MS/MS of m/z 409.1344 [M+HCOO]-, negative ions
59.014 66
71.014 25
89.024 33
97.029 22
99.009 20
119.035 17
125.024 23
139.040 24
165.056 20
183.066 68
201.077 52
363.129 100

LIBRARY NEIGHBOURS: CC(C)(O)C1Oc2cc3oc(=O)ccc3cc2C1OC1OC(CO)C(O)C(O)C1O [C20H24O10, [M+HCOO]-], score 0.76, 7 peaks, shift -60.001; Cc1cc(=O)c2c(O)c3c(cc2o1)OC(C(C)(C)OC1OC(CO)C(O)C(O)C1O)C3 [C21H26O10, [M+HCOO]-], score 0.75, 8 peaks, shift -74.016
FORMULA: C15H24O10
FRAGMENTS: 363.129 C15H23O10-; 201.077 C9H13O5-; 183.066 C9H11O4-; 139.040 C7H7O3-; 125.024 C6H5O3-; 89.024 C3H5O3-; 71.014 C3H3O2-; 59.014 C2H3O2-
RDBE: 4
NAME: Harpagide
SMILES: CC1(O)CC(O)C2(O)C=COC(OC3OC(CO)C(O)C(O)C3O)C12
REPORTED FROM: Scrophularia ningpoensis, Harpagophytum procumbens and 72 more
INSTRUMENT: Orbitrap ID-X, MSn scans merged into one pseudo-MS2
COLLISION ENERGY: stepped or merged NCE 15/20/40/60
